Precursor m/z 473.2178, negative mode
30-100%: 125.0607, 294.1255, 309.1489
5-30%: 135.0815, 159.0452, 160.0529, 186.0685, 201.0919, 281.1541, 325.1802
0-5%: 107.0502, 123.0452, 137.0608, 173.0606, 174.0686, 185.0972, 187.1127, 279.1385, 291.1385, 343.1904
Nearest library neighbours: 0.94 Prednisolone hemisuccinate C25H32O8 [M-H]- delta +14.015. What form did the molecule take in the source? [M-H]-. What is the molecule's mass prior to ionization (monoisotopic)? 474.2254. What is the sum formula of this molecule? C26H34O8. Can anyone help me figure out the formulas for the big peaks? 309.1489 C20H21O3-; 294.1255 C19H18O3-; 159.0452 C10H7O2-; 135.0815 C9H11O-; 125.0607 C7H9O2-. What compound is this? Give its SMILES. CC1CC2C(C(O)CC3(C)C2CCC3(O)C(=O)COC(=O)CCC(=O)O)C2(C)C=CC(=O)C=C12. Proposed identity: Methylprednisolone hemisuccinate. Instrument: Orbitrap ID-X. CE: NCE 60%.
